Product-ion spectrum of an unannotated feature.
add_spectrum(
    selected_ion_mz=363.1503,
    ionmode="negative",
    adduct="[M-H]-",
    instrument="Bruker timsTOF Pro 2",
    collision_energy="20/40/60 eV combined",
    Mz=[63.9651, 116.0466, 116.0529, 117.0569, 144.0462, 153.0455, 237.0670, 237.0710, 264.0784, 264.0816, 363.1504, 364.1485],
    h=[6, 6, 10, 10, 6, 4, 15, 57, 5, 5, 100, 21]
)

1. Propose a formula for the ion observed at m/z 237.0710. C11H13N2O2S-
2. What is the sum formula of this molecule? C17H24N4O3S
3. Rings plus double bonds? 8
4. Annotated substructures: aniline nitrogen, sulfonamide, benzene ring
5. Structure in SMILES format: CCCCc1noc(CN2CCc3ccc(S(=O)(=O)NCC)cc32)n1
